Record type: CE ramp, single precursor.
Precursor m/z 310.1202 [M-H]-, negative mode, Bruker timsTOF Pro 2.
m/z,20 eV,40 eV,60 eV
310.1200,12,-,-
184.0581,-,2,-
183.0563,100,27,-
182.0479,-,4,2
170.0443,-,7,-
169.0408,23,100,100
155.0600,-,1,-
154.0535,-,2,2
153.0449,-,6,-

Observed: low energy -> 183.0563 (C11H7N2O-) base peak; high energy -> 169.0408 (C10H5N2O-) base peak.
{"fragments": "183.0563 C11H7N2O-, 169.0408 C10H5N2O-", "formula": "C17H17N3O3", "smiles": "N#Cc1cn(CC(=O)NCC2CCCO2)c2ccccc2c1=O"}
